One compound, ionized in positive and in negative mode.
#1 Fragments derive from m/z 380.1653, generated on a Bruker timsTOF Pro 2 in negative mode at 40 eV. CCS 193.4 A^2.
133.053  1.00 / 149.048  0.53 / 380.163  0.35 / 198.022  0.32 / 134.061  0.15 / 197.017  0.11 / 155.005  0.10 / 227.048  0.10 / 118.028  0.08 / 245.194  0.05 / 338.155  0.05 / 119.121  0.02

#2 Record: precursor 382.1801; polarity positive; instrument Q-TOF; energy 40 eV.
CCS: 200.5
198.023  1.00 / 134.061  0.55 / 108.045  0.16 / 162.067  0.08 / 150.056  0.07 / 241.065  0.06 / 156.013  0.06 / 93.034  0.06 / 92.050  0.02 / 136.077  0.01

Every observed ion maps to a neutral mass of 381.1726 from 380.1653 as [M-H]-, 381.1728 from 382.1801 as [M+H]+.
What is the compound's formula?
C18H27N3O4S
Product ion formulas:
from the [M+H]+ precursor, 198.023 C8H8NO3S+; 156.013 C6H6NO2S+; 134.061 C8H8NO+; 108.045 C6H6NO+; 93.034 C6H5O+
Assigned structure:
O=S(=O)(c1ccc(NC(C)=O)cc1)N(C)CC(=O)NC1CCCCCC1
